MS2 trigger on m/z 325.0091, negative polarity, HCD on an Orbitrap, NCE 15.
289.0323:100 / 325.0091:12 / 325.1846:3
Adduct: [M+Cl]-
Formula: C10H14N2O4S2
Neutral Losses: ClH (hydrogen chloride) to 289.0323
Groups: amide; sulfonamide; thiophene
Smiles: N(C(=O)c1csc(S(N)(=O)=O)c1)C1(C)CCOC1
